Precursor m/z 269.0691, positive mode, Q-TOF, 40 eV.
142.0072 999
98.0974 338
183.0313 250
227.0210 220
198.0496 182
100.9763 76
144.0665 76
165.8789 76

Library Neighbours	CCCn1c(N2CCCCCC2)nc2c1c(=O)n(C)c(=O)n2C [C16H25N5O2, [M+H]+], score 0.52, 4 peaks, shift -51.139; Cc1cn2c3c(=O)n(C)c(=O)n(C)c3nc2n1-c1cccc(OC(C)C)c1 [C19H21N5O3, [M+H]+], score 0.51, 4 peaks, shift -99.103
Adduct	[M+H-CH3OH]+
Neutral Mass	300.0877
Candidate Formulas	C13H17ClN2O4 (+1.2 ppm), C16H16ClF3 (-4.1 ppm), C12H17F4O2P (-7.3 ppm), C10H16F3N2O3P (+9.9 ppm); 49 CHNOPSFCl formulas within 10 ppm
Formula	C13H17ClN2O4
Fragments	227.0210 C9H8ClN2O3+; 183.0313 C8H8ClN2O+; 144.0665 C6H10NO3+; 142.0072 C6H5ClNO+; 98.0974 C6H12N+
Smiles	COCC1(C(=O)O)CCCN1C(=O)c1cc(Cl)cn1C
